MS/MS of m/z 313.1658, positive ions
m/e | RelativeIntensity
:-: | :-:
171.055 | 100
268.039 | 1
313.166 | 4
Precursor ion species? [M+H]+. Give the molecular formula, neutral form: C17H20N4O2. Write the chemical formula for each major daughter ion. 171.055 C10H7N2O+. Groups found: amide, benzene ring, piperidine, pyrazole. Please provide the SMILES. CC(=O)N1CCC(NC(=O)c2ccccc2-c2cn[nH]c2)CC1. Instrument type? Orbitrap ID-X. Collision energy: NCE 20.
